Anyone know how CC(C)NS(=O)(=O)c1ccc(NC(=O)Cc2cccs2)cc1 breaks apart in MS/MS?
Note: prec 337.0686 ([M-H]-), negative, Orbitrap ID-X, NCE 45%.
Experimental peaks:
63.962=6;92.050=7;96.004=4;97.011=25;120.012=4;122.991=4;136.007=4;159.056=7;175.087=15;213.070=13;239.050=100
